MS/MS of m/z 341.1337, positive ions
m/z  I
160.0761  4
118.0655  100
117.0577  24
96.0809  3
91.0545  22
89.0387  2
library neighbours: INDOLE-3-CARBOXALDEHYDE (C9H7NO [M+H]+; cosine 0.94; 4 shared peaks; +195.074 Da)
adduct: [M+H]+
candidate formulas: C16H18F6O (+0.7 ppm), C16H21FN2O3S (+2.2 ppm), C12H20F3N4O2P (-3.5 ppm), C16H21F5S (-5.8 ppm); 70 CHNOPSFCl formulas within 10 ppm
formula: C16H21FN2O3S
fragments: 160.0761 C10H10NO+; 118.0655 C8H8N+; 117.0577 C8H7N+; 91.0545 C7H7+
groups: amide, sulfonamide, benzene ring, piperidine
smiles: CC(=O)N1CCc2ccc(S(=O)(=O)N3CCCC(C)(F)C3)cc21
instrument: Bruker timsTOF Pro 2
collision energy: 60 eV
ccs: 175.1
